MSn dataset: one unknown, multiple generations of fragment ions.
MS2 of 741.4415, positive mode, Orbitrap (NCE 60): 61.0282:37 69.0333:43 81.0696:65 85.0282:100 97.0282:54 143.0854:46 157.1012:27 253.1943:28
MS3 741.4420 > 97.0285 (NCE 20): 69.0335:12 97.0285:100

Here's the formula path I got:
C39H65O13+ -(C34H60O11)-> C5H5O2+
What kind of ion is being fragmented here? [M+H-H2O]+
Formula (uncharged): C39H66O14
Ontology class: Lipids and lipid-like molecules > Steroids and steroid derivatives
What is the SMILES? CC(C)CCC1(O)OC2C(O)C3C4CCC5CC(OC6OC(CO)C(O)C(O)C6OC6OC(CO)C(O)C(O)C6O)CCC5(C)C4CCC3(C)C2C1C
Name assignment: Anemarrhenasaponin I
Which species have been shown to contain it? Anemarrhena asphodeloides
